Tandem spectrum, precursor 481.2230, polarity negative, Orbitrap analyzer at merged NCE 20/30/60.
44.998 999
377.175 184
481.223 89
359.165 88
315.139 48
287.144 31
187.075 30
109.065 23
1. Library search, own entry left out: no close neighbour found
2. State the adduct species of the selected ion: [M+HCOO]-
3. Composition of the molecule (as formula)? C24H33FO6
4. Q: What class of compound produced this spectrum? Steroids and steroid derivatives / Hydroxysteroids
5. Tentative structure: CC1(C)OC2CC3C4CC(F)C5=CC(=O)CCC5(C)C4C(O)CC3(C)C2(C(=O)CO)O1
6. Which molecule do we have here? flurandrenolide
